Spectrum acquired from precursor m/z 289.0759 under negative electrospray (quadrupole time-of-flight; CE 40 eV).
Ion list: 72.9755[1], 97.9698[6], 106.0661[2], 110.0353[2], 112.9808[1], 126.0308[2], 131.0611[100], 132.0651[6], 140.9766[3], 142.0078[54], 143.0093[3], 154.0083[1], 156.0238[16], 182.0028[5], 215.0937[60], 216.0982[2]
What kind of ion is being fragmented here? [M-H]-
Exact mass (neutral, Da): 290.0837
Assign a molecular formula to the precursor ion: C13H13N4O2S-
Product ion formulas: 182.0028 C6H4N3O2S-; 156.0238 C5H6N3OS-; 142.0078 C4H4N3OS-
So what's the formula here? C13H14N4O2S
RDBE: 9
Any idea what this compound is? 2-[(5-hydroxy-6-methyl-1,2,4-triazin-3-yl)sulfanyl]-N-(3-methylphenyl)acetamide
Any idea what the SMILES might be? Cc1cccc(NC(=O)CSc2nnc(C)c(O)n2)c1
